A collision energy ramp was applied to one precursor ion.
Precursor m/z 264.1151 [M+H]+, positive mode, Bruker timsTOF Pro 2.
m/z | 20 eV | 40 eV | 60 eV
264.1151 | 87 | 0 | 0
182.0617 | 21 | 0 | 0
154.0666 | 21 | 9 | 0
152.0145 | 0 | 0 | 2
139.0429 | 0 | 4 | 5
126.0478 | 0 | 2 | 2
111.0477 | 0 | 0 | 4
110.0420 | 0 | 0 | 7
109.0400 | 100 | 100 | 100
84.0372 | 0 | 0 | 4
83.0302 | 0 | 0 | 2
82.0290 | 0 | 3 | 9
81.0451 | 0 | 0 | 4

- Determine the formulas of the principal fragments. 182.0617 C9H9FNO2+, 154.0666 C8H9FNO+, 109.0400 C5H5N2O+
- What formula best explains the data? C13H14FN3O2
- Substance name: N-(3-fluoro-4-methoxyphenyl)-N,1-dimethyl-1H-pyrazole-4-carboxamide
- Structural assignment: COc1ccc(N(C)C(=O)c2cnn(C)c2)cc1F
